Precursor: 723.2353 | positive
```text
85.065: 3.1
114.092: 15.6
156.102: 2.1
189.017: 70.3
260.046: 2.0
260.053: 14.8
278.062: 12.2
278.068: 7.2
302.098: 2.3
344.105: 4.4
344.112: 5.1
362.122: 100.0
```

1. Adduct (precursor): [2M+H]+
2. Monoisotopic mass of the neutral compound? 361.1137
3. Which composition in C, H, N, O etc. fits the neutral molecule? C16H18F3NO5
4. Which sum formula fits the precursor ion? C32H37F6N2O10+
5. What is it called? 3-[N-(oxan-4-yl)-1-[4-(trifluoromethoxy)phenyl]formamido]propanoic acid
6. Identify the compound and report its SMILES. O=C(O)CCN(C(=O)c1ccc(OC(F)(F)F)cc1)C1CCOCC1
7. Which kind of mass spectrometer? Bruker timsTOF Pro 2
8. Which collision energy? stepped 20/40/60 eV
9. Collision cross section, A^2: 252.8
